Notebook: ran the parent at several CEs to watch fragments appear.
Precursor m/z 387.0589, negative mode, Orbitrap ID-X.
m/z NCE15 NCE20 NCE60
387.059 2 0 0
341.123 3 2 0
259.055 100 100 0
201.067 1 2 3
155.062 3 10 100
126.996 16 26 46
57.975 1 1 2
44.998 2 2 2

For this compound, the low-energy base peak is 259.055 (C13H11N2O2S-) and the high-energy base peak is 155.062 (C10H7N2-).
ADDUCT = [M-H]-
FRAGMENTS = 259.055 C13H11N2O2S-, 155.062 C10H7N2-, 126.996 C6H4ClO-
FORMULA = C19H17ClN2O3S
SMILES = O=c1[nH]c(SCCOc2ccc(Cl)cc2)nc(O)c1Cc1ccccc1
